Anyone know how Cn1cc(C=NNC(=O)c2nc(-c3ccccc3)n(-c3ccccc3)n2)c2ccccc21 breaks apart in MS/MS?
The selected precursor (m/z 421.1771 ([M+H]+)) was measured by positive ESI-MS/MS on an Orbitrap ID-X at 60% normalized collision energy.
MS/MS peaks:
minor (below 5%)	248.0818,195.0918,180.0807,156.0679,145.0395,104.0493,103.0541
moderate (5-30%)	158.0839,130.0650,119.0603,117.0446,105.0446,95.0490,92.0493,91.0541,89.0384
major (above 30% of base peak)	266.0924,222.1026,157.0759,142.0525
